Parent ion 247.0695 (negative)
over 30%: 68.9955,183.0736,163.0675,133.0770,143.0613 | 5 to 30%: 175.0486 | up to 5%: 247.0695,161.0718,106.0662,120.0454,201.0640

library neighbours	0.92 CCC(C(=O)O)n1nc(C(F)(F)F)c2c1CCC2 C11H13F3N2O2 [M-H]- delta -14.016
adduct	[M-H]-
formula	C10H11F3N2O2
precursor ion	C10H10F3N2O2-
smiles	C(F)(F)(F)c1nn(C(C)C(=O)O)c2c1CCC2
instrument	Orbitrap ID-X
collision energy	30% (normalized)
